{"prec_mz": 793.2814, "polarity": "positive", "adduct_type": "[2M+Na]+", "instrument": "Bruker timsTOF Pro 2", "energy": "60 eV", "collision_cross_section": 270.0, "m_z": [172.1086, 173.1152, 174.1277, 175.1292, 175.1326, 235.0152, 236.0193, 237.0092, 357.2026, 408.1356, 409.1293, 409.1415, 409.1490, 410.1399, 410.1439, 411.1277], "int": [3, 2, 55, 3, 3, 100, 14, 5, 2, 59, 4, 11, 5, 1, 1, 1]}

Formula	C20H23N3O3S
Rdbe	11
Groups	aniline nitrogen; sulfonamide; benzene ring; pyrrolidine
Smiles	CC(NS(=O)(=O)Cc1noc2ccccc12)c1cccc(N2CCCC2)c1
